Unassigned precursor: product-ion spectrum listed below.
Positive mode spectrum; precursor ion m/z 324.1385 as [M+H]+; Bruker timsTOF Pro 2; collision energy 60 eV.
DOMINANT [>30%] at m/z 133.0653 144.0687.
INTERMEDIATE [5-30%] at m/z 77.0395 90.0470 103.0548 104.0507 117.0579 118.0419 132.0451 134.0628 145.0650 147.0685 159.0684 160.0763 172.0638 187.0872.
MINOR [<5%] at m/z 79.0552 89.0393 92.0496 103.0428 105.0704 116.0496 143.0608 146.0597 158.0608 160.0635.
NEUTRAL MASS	323.1304
PRECURSOR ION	C15H22N3O3S+
FRAGMENTS	187.0872 C11H11N2O+; 172.0638 C10H8N2O+; 144.0687 C9H8N2+
DIAGNOSTIC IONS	77.0395 = phenyl
FORMULA	C15H21N3O3S
RDBE	7
GROUPS	methoxy; sulfonamide; benzene ring; imidazole
SMILES	CCCCS(=O)(=O)NCc1nc(-c2ccc(OC)cc2)c[nH]1
